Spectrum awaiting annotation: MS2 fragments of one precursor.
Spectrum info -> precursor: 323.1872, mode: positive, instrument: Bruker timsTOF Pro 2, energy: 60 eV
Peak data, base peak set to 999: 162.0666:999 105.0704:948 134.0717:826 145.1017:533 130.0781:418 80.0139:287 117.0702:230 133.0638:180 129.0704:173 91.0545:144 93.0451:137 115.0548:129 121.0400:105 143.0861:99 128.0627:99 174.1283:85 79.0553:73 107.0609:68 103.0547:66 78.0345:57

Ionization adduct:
[M+H]+
Which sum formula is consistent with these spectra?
C19H22N4O
Resolved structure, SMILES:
COc1ccc2nc(CN3CCC(c4cccc(C)c4)C3)[nH]c2n1
Compound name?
1-({5-methoxy-3H-imidazo[4,5-b]pyridin-2-yl}methyl)-3-(3-methylphenyl)pyrrolidine
